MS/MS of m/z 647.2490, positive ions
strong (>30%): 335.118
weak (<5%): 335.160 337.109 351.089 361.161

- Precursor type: [2M+Na]+
- Top-ranked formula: C18H20N2OS
- Formula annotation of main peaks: 335.118 C18H20N2NaOS+
- Instrument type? Bruker timsTOF Pro 2
- Collision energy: 20 eV
- CCS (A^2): 255.6
